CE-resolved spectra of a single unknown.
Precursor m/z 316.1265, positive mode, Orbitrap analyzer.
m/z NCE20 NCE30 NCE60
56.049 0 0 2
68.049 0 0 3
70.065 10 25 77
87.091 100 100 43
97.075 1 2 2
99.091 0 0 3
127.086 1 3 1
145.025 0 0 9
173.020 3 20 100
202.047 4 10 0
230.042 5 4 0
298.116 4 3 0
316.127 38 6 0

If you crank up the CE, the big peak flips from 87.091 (C4H11N2+) to 173.020 (C8H4F3O+).
- What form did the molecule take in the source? [M+H]+
- Main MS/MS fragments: 173.020 C8H4F3O+, 87.091 C4H11N2+, 70.065 C4H8N+
- Predicted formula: C14H16F3N3O2
- Tentative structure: NC1CCN(C(=O)CNC(=O)c2cccc(C(F)(F)F)c2)C1
